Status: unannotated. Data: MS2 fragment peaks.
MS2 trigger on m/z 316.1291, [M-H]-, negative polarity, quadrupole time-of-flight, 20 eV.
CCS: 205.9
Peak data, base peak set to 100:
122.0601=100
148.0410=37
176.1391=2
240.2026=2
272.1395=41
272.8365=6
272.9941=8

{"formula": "C16H19N3O4", "groups": "carboxylic acid, amide, methoxy, benzene ring, pyrazole", "smiles": "COc1cc(NC(=O)Cc2ccn(C(C)C)n2)ccc1C(=O)O"}
